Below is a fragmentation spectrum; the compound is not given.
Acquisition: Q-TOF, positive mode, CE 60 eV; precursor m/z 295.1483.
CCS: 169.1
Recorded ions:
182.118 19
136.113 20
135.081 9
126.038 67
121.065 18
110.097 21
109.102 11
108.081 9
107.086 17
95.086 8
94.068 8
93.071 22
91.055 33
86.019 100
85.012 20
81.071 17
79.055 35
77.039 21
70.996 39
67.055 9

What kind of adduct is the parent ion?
[M+H]+
Give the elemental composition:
C15H22N2O2S
Unsaturation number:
6
Candidate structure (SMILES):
Cc1nc(CN2CC(C(=O)O)C3(CCCC3)C2)sc1C
Assigned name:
2-[(4,5-dimethyl-1,3-thiazol-2-yl)methyl]-2-azaspiro[4.4]nonane-4-carboxylic acid
